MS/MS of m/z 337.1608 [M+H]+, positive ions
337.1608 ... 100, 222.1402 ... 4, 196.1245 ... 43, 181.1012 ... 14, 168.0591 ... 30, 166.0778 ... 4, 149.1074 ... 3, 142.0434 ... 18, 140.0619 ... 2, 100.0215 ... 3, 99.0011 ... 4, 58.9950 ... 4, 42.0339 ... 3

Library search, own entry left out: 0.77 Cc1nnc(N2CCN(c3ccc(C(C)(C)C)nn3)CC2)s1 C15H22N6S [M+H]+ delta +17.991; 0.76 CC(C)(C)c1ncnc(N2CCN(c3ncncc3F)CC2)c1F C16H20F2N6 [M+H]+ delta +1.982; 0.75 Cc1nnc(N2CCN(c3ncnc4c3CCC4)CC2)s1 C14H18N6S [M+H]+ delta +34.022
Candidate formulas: C9H21ClN10O2 (-0.7 ppm), C15H21FN6S (+0.8 ppm), C11H24ClF3N4O2 (-1.4 ppm), C14H28N2O3S2 (-1.8 ppm), C14H23ClF2N4O (+2.0 ppm); 24 CHNOPSFCl formulas within 5 ppm
From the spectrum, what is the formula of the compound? C15H21FN6S
Fragment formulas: 222.1402 C12H17FN3+; 196.1245 C10H15FN3+; 168.0591 C7H10N3S+; 166.0778 C8H9FN3+; 142.0434 C5H8N3S+
Q: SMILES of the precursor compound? Cc1nnc(N2CCN(c3ncnc(C(C)(C)C)c3F)CC2)s1
MS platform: Orbitrap ID-X
Energy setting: merged NCE 20/45/60
